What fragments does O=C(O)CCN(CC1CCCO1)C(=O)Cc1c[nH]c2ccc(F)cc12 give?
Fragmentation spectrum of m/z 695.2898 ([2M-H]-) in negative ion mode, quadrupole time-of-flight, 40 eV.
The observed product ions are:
146.040   24 / 172.098   311 / 174.036   497 / 275.120   136 / 347.141   1000
